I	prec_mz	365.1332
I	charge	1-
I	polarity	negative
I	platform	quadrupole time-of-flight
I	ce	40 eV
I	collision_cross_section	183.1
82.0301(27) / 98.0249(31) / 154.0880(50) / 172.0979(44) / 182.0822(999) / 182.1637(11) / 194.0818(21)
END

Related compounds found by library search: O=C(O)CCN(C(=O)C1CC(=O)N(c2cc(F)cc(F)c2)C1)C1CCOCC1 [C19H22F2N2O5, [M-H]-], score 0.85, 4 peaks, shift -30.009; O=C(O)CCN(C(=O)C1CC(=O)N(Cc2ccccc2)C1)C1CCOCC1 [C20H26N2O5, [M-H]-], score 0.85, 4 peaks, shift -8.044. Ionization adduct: [M-H]-. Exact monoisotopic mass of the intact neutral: 366.1403. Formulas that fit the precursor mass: C15H21F3N2O5 (+0.6 ppm), C11H20F2N8O2S (+1.8 ppm), C14H19FN8OS (+5.0 ppm), C13H23FN4O5S (+8.6 ppm); 96 CHNOPSFCl formulas within 10 ppm. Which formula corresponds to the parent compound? C15H21F3N2O5. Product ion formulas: 182.0822 C9H12NO3-; 172.0979 C8H14NO3-; 98.0249 C4H4NO2-. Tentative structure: C1(C(=O)N(CCC(=O)O)CC2CCCO2)CC(=O)N(CC(F)(F)F)C1.
